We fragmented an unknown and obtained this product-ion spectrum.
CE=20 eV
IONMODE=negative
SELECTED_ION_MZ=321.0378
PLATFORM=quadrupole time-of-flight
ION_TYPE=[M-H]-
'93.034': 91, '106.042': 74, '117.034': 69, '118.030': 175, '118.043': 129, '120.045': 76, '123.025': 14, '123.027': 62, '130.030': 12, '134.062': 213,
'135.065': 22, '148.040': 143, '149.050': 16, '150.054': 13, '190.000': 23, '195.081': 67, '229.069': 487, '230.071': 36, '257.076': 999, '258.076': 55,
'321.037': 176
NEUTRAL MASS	322.0446
FORMULA	C14H14N2O3S2
SMILES	c1ccc2onc(CS(=O)(=O)NCc3ccc(C)s3)c2c1
NAME	1-(1,2-benzoxazol-3-yl)-N-[(5-methylthiophen-2-yl)methyl]methanesulfonamide
